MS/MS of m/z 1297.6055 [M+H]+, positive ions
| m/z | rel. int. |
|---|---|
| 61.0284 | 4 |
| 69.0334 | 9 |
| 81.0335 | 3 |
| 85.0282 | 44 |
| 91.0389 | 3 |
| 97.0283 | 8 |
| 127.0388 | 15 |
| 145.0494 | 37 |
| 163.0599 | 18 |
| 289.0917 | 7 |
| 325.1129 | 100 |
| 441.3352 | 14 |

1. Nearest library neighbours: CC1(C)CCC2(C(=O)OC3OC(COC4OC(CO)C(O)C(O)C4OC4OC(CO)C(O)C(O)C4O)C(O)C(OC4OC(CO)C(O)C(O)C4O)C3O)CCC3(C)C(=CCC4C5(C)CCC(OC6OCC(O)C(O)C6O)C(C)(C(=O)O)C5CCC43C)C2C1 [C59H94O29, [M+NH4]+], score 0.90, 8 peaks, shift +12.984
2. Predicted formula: C60H96O30
3. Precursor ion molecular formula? C60H97O30+
4. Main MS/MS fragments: 325.1129 C12H21O10+, 163.0599 C6H11O5+, 145.0494 C6H9O4+, 127.0388 C6H7O3+, 85.0282 C4H5O2+
5. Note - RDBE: 13
6. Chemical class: Prenol lipids / Terpene glycosides
7. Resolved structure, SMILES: C1CC2(C)C(CCC3(C)C2CC=C2C4CC(C)(C)CCC4(C(=O)OC4OC(COC5OC(CO)C(O)C(O)C5OC5OC(CO)C(O)C(O)C5O)C(O)C(OC5OC(CO)C(O)C(O)C5O)C4O)CCC23C)C(C)(C(=O)OC2OC(CO)C(O)C(O)C2O)C1O
8. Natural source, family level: Caryophyllaceae
9. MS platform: Orbitrap ID-X, MSn scans merged into one pseudo-MS2
10. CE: merged NCE 15/20/40/60
